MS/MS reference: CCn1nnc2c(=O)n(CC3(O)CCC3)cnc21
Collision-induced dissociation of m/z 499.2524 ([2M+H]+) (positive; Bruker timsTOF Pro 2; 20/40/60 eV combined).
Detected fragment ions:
**above 30% of base peak** 250.1307 [C11H16N5O2+],166.0729 [C6H8N5O+]
**5-30%** 232.1206 [C11H14N5O+],138.0412 [C4H4N5O+],110.0347
**below 5%** 176.0823
